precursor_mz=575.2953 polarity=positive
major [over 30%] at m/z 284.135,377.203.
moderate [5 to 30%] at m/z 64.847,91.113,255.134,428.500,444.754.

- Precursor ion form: [2M+H]+
- Molecular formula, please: C16H18FN3O
- How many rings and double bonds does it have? 9
- MS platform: Bruker timsTOF Pro 2
- Energy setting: 20 eV
- CCS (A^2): 230.3
